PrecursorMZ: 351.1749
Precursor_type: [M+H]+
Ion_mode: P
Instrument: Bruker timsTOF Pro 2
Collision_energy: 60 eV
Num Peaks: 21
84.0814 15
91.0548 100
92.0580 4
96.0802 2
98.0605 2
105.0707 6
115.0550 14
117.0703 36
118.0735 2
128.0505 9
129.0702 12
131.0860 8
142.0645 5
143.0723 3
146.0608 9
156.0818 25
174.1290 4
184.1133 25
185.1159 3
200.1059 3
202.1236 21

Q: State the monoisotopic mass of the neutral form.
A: 350.1664
Q: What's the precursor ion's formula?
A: C18H27N2O3S+
Q: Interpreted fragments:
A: 202.1236 C13H16NO+; 184.1133 C13H14N+; 156.0818 C11H10N+; 117.0703 C9H9+; 91.0548 C7H7+
Q: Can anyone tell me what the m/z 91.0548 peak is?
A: C7H7+
Q: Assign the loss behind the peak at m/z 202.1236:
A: C5H11NO2S
Q: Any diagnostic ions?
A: 91.0548 = benzyl/tropylium; 84.0814 = tetrahydropyridinium (piperidine type)
Q: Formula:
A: C18H26N2O3S
Q: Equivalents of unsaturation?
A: 7
Q: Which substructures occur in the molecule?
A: urea; benzene ring; piperidine
Q: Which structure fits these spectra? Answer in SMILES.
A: O=C(NC1CCCS(=O)(=O)C1)N1CCCCC1Cc1ccccc1
